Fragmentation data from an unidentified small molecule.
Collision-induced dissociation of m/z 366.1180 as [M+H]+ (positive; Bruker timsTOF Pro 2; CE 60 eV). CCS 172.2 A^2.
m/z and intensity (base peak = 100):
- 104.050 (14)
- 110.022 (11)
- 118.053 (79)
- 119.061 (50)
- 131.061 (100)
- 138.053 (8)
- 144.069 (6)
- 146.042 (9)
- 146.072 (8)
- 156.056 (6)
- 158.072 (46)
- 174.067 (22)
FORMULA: C16H14F3N5O2
SMILES: O=C1CC(c2nc(Cn3cnc4ccccc43)no2)CN1CC(F)(F)F
NAME: 4-{3-[(1H-1,3-benzodiazol-1-yl)methyl]-1,2,4-oxadiazol-5-yl}-1-(2,2,2-trifluoroethyl)pyrrolidin-2-one
